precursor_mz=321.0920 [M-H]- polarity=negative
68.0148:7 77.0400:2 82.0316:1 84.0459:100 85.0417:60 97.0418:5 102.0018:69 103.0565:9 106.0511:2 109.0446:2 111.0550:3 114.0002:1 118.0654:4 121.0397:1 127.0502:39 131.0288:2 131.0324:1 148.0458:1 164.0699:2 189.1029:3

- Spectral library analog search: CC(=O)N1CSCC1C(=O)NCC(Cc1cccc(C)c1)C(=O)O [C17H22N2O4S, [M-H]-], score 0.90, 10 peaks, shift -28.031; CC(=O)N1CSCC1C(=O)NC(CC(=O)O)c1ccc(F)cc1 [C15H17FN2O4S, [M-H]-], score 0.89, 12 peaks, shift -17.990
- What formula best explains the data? C15H18N2O4S
- Can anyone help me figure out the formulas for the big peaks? 127.0502 C5H7N2O2-, 118.0654 C8H8N-, 102.0018 C3H4NOS-, 97.0418 C4H5N2O-, 85.0417 C3H5N2O-, 84.0459 C4H6NO-, 68.0148 C3H2NO-
- Proposed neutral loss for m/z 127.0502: C10H10O2S
- Structure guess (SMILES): CC(=O)N1CSCC1C(=O)NC(CC(=O)O)c1ccccc1
- Instrument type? Bruker timsTOF Pro 2
- CE: 60 eV
- CCS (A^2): 174.9
